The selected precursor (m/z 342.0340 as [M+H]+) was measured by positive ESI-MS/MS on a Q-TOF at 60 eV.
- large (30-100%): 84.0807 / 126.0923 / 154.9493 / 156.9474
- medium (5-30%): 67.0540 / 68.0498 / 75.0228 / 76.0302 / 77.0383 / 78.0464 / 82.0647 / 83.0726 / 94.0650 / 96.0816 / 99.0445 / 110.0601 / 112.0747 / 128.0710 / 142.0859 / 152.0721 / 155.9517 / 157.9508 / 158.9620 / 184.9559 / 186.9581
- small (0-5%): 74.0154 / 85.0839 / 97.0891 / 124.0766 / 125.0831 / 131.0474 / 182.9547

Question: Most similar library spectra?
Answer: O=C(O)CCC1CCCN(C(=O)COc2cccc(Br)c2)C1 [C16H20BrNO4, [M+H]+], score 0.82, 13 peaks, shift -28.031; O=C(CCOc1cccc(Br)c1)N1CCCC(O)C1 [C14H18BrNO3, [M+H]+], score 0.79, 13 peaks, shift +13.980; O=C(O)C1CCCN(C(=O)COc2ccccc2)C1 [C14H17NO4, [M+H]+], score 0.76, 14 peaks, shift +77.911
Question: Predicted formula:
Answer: C14H16BrNO4
Question: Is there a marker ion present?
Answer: 84.0807 = tetrahydropyridinium (piperidine type), 77.0383 = phenyl
Question: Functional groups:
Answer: carboxylic acid, amide, benzene ring, piperidine, aryl bromide
Question: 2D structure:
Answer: O=C(O)C1CCCN(C(=O)COc2cccc(Br)c2)C1
